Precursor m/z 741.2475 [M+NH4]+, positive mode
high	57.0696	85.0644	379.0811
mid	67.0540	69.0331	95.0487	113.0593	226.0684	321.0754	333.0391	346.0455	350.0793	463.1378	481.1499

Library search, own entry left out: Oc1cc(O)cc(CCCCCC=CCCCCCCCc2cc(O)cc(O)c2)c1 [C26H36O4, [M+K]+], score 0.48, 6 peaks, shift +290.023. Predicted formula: C34H36F3NO13. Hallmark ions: 57.0696 = butyl cation. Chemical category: Phenylpropanoids and polyketides / Anthracyclines. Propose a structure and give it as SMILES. CCCCC(=O)OCC(=O)C1(O)Cc2c(O)c3c(c(O)c2C(OC2CC(NC(=O)C(F)(F)F)C(O)C(C)O2)C1)C(=O)c1c(OC)cccc1C3=O. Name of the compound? Valrubicin. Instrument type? Orbitrap ID-X. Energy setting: stepped or merged NCE 15/20/60.
